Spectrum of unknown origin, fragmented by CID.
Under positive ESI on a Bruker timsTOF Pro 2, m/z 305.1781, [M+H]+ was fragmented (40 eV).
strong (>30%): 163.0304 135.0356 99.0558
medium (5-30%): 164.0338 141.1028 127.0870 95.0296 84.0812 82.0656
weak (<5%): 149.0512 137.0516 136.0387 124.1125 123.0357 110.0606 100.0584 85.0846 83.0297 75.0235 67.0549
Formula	C16H21FN4O
Smiles	CC(C)NC1CCN(c2nc(-c3ccc(F)cc3)no2)CC1
